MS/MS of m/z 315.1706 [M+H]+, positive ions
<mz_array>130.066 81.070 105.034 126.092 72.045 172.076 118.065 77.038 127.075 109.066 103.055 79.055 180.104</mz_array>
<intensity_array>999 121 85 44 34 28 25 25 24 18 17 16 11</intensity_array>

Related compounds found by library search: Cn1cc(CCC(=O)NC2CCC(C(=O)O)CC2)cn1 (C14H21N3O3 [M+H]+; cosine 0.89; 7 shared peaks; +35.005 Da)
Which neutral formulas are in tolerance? C9H24FN6O3P (+0.5 ppm), C18H22N2O3 (+0.9 ppm), C10H27ClN6OS (-7.1 ppm), C14H18N8O (+9.4 ppm); 36 CHNOPSFCl formulas within 10 ppm
What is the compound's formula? C18H22N2O3
List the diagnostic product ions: 77.038 = phenyl
Structural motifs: carboxylic acid, amide, benzene ring, indole
Putative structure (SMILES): O=C(CCn1ccc2ccccc21)NC1CCC(C(=O)O)CC1
Instrument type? Bruker timsTOF Pro 2
Energy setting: 40 eV
CCS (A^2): 183.4
